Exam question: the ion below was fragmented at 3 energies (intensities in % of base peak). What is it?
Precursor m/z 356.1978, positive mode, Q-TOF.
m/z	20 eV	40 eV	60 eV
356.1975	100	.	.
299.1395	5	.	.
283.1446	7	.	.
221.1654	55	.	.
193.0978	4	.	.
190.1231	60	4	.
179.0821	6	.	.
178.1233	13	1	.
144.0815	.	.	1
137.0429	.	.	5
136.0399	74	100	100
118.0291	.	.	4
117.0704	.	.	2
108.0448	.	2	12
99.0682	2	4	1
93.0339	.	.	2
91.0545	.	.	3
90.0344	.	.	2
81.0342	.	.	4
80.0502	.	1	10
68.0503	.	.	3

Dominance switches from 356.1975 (C20H26N3O3+) to 136.0399 (C7H6NO2+) across the collision energy range.
ADDUCT	[M+H]+
FORMULA	C20H25N3O3
SMILES	Cc1cc(=O)[nH]cc1C(=O)N(C)CC1OCCN(C)C1c1ccccc1
